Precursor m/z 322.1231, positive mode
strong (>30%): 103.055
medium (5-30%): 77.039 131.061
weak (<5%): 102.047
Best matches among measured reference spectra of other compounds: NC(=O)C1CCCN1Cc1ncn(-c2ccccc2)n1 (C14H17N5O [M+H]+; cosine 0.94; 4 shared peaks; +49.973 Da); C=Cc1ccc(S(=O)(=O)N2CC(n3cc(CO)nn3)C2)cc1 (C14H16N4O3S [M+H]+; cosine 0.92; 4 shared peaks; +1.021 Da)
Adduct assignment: [M+H]+
Candidate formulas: C15H19N3O3S (+3.5 ppm), C12H15N7O4 (-8.5 ppm), C15H22ClF2NS (+8.9 ppm); 53 CHNOPSFCl formulas within 10 ppm
What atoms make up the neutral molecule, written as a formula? C15H19N3O3S
Functional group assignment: sulfonamide; benzene ring
Structure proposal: C=Cc1ccc(S(=O)(=O)Nc2nnc(CCC(C)C)o2)cc1
Which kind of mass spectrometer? Bruker timsTOF Pro 2
Which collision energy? 40 eV
Collision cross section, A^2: 180.5
